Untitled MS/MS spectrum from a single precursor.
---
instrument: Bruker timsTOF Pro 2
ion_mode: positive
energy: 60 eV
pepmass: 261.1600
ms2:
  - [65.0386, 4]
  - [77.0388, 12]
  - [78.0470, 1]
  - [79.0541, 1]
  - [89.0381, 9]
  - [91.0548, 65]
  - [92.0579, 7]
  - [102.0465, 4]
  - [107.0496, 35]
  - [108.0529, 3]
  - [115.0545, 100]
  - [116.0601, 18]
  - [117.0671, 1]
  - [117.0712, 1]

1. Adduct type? [M+H]+
2. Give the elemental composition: C15H20N2O2
3. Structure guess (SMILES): C#CCOc1ccc(CNC(C)CC(=O)NC)cc1
4. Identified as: N-methyl-3-({[4-(prop-2-yn-1-yloxy)phenyl]methyl}amino)butanamide
